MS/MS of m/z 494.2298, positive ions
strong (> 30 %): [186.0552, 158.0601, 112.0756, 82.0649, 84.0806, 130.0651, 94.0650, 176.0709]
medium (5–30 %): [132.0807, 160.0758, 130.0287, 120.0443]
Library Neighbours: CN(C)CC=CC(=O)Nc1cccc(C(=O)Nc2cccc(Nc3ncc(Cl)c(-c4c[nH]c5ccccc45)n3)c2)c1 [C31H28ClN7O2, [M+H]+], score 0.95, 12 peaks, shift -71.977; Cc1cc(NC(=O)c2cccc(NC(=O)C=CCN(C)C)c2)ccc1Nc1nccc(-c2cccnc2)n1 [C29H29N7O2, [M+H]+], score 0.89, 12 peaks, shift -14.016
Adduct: [M+H]+
Neutral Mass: 493.2226
Formula: C28H27N7O2
Fragments: 186.0552 C11H8NO2+, 176.0709 C10H10NO2+, 158.0601 C10H8NO+, 130.0651 C9H8N+, 112.0756 C6H10NO+, 94.0650 C6H8N+, 84.0806 C5H10N+, 82.0649 C5H8N+
Groups: amide; tertiary amine; aniline nitrogen; benzene ring; pyridine; pyrimidine
Name: JNK-IN-7
Smiles: CN(C)CC=CC(=O)Nc1cccc(C(=O)Nc2ccc(Nc3nccc(-c4cccnc4)n3)cc2)c1
Instrument: Orbitrap ID-X
Collision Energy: 60% (normalized)
